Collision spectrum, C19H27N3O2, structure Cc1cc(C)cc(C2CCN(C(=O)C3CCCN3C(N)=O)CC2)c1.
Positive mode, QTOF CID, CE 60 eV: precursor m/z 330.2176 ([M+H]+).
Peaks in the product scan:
70.0659 100 C4H8N+
84.0816 26 C5H10N+
91.0548 18 C7H7+
105.0708 16 C8H9+
119.0861 98 C9H11+
129.0700 16 C10H9+
130.0777 11 C10H10+
131.0860 27 C10H11+
143.0861 43 C11H11+
145.1010 26 C11H13+
158.1097 28 C12H14+
190.1599 13 C13H20N+
CCS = 190.1
